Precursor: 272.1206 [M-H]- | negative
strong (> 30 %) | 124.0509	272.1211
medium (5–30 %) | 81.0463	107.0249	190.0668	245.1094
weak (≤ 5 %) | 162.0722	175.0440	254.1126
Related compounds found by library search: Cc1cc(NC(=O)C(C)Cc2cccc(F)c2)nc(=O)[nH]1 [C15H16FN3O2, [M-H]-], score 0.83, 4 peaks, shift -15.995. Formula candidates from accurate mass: C15H16FN3O (+0.5 ppm), C12H17F2N3O2 (-3.7 ppm), C13H21FNO2P (-5.6 ppm), C14H21ClFNO (-6.2 ppm), C9H18F3N3O3 (-7.9 ppm); 16 CHNOPSFCl formulas within 10 ppm. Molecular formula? C15H16FN3O. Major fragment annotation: 124.0509 C5H6N3O-, 107.0249 C5H3N2O-, 81.0463 C4H5N2-. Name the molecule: N-[2-(4-fluorophenyl)-2-methylcyclopropyl]-2-(1H-pyrazol-5-yl)acetamide. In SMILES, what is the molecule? CC1(c2ccc(F)cc2)CC1NC(=O)Cc1ccn[nH]1. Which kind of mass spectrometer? Bruker timsTOF Pro 2. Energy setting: 20 eV. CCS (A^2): 165.8.
